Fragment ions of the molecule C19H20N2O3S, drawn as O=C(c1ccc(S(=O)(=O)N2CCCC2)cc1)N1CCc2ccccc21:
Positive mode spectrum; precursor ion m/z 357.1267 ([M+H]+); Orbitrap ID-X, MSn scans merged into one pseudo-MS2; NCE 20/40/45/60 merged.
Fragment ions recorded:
mz,intensity,formula
91.0542,13,C7H7+
104.0494,11,C7H6N+
105.0333,8,C7H5O+
118.0650,7,C8H8N+
146.0963,27,
174.0913,100,
238.0534,22,C11H12NO3S+
357.1261,65,C19H21N2O3S+
